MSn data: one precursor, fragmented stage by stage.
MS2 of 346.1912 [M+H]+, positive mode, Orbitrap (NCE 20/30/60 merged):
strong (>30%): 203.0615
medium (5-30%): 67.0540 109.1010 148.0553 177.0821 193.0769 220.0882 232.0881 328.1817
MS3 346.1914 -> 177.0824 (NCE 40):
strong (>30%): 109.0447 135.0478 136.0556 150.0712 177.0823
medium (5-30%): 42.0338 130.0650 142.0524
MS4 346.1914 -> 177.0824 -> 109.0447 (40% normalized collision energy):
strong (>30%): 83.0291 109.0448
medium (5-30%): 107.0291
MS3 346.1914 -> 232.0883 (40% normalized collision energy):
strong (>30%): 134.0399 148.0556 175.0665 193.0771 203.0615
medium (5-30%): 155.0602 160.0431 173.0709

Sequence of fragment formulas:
C19H25FN3O2+ -(C9H15NO2)-> C10H10FN2+
C19H25FN3O2+ -(C7H14O)-> C12H11FN3O+
Formula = C19H24FN3O2
Smiles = Cn1cc(-c2ccc(F)c(C(=O)NCC3(C)CCCCC3O)c2)cn1
